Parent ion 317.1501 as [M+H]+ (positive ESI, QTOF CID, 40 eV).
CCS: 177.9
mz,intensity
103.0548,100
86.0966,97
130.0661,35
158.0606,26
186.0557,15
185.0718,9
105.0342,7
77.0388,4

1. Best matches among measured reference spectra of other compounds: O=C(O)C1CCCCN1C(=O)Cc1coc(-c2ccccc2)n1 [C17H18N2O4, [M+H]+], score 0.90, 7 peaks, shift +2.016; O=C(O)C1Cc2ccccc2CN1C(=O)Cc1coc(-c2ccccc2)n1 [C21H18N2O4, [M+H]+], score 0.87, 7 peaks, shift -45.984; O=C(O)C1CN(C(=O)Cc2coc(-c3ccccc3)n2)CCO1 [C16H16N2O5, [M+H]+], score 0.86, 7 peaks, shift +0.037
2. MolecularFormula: C17H20N2O4
3. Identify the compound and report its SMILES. CCCC(C)(NC(=O)Cc1coc(-c2ccccc2)n1)C(=O)O
